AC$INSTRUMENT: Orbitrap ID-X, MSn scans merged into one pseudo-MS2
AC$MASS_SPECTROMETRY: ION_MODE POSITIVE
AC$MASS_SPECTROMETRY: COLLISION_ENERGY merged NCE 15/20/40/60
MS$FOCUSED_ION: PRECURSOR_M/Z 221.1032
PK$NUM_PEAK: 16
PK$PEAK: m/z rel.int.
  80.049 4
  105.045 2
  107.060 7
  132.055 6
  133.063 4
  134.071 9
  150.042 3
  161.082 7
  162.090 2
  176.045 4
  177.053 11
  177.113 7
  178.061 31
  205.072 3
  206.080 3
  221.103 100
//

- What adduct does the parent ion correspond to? [M+H]+
- Anyone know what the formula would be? C10H12N4O2
- Main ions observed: 178.061 C8H8N3O2+; 177.113 C9H13N4+; 177.053 C8H7N3O2+; 176.045 C8H6N3O2+; 161.082 C8H9N4+; 134.071 C7H8N3+; 133.063 C7H7N3+; 132.055 C7H6N3+
- Which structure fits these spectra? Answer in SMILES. n1cnc(N(C)C)c2cc(C(=O)O)n(C)c12
- Substance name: 4-(dimethylamino)-7-methyl-7H-pyrrolo[2,3-d]pyrimidine-6-carboxylic acid
